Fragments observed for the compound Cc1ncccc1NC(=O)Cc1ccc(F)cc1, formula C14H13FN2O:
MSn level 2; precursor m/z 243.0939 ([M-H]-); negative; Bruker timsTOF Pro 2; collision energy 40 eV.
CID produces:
strong (>30%): 107.0621 109.0464 [C7H6F-] 135.0249 [C8H4FO-]
weak (<5%): 89.0391 [C7H5-] 133.0409 [C7H5N2O-]
